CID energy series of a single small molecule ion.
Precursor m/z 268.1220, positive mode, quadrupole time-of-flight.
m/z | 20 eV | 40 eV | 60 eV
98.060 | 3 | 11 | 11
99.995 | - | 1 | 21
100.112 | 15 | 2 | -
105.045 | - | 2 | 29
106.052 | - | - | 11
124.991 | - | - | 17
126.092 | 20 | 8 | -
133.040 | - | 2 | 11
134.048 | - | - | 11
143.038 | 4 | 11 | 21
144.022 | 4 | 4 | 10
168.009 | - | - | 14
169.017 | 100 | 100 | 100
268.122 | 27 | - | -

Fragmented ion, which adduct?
[M+H]+
Which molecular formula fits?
C13H18ClN3O
What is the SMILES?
C=C(C)CN(CC)C(=O)Nc1ccnc(C)c1Cl
